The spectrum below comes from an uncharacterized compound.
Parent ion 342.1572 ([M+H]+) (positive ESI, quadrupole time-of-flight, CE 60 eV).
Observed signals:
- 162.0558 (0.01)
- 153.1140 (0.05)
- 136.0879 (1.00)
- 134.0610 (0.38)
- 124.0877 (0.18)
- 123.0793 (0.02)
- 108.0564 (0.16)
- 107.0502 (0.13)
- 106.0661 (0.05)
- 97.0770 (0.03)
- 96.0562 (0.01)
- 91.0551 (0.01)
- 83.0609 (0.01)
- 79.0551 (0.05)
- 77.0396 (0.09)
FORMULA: C17H19N5O3
NAME: 2-(3-oxo-3,4-dihydro-2H-1,4-benzoxazin-4-yl)-N-(2-{5H,6H,7H-pyrrolo[2,1-c][1,2,4]triazol-3-yl}ethyl)acetamide
SMILES: O=C(CN1C(=O)COc2ccccc21)NCCc1nnc2n1CCC2
